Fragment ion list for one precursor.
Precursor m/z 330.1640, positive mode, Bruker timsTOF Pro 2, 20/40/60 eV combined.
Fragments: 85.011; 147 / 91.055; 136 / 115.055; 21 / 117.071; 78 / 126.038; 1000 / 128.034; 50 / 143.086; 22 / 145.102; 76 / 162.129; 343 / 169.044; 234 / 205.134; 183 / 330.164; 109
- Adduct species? [M+H]+
- Formula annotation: C18H23N3OS
- Which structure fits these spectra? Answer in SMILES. Cc1nc(C(C)NC(=O)N2CCC(Cc3ccccc3)C2)cs1
- Known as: 3-benzyl-N-[1-(2-methyl-1,3-thiazol-4-yl)ethyl]pyrrolidine-1-carboxamide
